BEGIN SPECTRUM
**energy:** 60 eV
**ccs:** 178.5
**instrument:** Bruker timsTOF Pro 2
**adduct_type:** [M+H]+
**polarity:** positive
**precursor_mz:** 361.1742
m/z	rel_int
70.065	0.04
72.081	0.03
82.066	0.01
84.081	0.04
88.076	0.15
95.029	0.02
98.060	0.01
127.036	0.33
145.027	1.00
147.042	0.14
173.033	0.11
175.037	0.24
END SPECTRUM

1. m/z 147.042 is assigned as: C7H6F3+
2. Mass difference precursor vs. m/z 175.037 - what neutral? C9H18N2O2
3. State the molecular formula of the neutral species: C17H23F3N2O3
4. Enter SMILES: CC(C)(CNC(=O)COc1cccc(C(F)(F)F)c1)N1CCOCC1
